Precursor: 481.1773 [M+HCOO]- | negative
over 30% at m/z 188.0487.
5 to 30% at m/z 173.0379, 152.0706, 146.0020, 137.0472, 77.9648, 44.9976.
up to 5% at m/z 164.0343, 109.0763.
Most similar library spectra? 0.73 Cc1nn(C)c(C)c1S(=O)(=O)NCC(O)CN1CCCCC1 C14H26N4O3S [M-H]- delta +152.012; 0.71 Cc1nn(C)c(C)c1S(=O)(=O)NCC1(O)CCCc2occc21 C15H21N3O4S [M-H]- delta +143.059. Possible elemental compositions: C16H27F2N6O4P (-1.9 ppm), C20H28N4O5S (+2.4 ppm), C11H33N8O4PS2 (-2.9 ppm); 97 CHNOPSFCl formulas within 5 ppm. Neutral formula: C20H28N4O5S. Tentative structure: COc1cc(NC(=O)C2CCN(S(=O)(=O)c3cn(C(C)C)cn3)CC2)cc(OC)c1. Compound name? N-(3,5-DIMETHOXYPHENYL)-1-{[1-(PROPAN-2-YL)-1H-IMIDAZOL-4-YL]SULFONYL}PIPERIDINE-4-CARBOXAMIDE. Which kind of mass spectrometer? Orbitrap ID-X. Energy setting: NCE 60%.
